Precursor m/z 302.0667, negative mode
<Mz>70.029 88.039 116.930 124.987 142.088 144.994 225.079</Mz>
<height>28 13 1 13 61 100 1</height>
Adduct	[M-H]-
Formula	C13H15F2NO3S
Precursor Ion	C13H14F2NO3S-
Smiles	CN(CCC(=O)O)C(=O)CCSc1cc(F)ccc1F
Name	3-{3-[(2,5-difluorophenyl)sulfanyl]-N-methylpropanamido}propanoic acid
Instrument	Bruker timsTOF Pro 2
Collision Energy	40 eV
Ccs	174.9
